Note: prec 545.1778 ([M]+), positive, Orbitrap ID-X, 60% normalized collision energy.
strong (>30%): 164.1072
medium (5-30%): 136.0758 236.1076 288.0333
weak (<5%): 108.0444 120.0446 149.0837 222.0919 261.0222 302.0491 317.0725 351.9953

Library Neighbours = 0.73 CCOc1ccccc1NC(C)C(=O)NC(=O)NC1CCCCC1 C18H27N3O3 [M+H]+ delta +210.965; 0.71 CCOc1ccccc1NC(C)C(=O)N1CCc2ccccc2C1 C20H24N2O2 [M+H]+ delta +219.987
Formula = C27H33N2O6S2+
Precursor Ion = C27H33N2O6S2+
Class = Benzene and substituted derivatives / Diphenylmethanes
Groups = aniline nitrogen; sulfonic acid; benzene ring
Smiles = CCN(CC)c1ccc(C(=C2C=CC(=[N+](CC)CC)C=C2)c2cc(S(=O)(=O)O)ccc2S(=O)(=O)O)cc1
Name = 4-{[4-(Diethylamino)phenyl](2,5-disulfophenyl)methylidene}-N,N-diethylcyclohexa-2,5-dien-1-iminium
